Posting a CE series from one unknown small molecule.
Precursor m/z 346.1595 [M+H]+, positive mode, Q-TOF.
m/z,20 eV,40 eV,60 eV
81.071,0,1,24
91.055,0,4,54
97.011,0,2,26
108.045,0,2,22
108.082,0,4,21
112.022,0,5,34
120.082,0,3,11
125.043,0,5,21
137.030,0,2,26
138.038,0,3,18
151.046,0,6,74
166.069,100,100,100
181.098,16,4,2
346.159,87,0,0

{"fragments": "181.098 C9H13N2O2+, 166.069 C9H12NS+, 151.046 C8H9NS+, 138.038 C7H8NS+, 137.030 C7H7NS+, 112.022 C5H6NS+, 108.045 C6H6NO+", "formula": "C18H23N3O2S", "smiles": "CCN(Cc1nc2c(s1)CC(C)CC2)C(=O)c1cccc(=O)n1C"}
